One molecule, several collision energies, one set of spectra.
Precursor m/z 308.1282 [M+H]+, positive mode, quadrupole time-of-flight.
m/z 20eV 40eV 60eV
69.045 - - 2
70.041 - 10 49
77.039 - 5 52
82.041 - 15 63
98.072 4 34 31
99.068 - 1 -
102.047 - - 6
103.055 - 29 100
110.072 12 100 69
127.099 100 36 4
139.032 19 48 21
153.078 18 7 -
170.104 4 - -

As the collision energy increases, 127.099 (C5H11N4+) gives way to 103.055 (C8H7+) as the dominant ion.
Question: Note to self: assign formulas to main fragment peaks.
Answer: 153.078 C6H9N4O+; 139.032 C8H8Cl+; 127.099 C5H11N4+; 110.072 C5H8N3+; 103.055 C8H7+; 98.072 C4H8N3+; 82.041 C3H4N3+; 77.039 C6H5+
Question: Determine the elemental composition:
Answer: C14H18ClN5O
Question: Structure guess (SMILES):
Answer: CCn1ncnc1CNC(=O)NC(C)c1ccc(Cl)cc1
